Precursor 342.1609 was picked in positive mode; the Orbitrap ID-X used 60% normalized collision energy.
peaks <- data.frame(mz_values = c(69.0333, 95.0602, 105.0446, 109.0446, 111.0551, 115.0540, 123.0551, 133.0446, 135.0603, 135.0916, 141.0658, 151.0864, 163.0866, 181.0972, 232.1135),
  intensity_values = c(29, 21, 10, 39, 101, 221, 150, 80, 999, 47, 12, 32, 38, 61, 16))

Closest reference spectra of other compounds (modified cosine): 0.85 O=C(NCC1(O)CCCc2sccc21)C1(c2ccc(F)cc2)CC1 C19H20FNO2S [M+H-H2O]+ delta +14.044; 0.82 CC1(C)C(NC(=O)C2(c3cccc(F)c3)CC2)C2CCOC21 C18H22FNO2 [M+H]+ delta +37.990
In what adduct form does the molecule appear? [M+H]+
Determine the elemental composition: C19H20FN3O2
Parent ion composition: C19H21FN3O2+
Any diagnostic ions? 109.0446 = fluorobenzyl
How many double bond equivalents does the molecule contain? 11
Putative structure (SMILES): Cc1ccc(=O)n(CC2CN(C(=O)C3(c4ccc(F)cc4)CC3)C2)n1
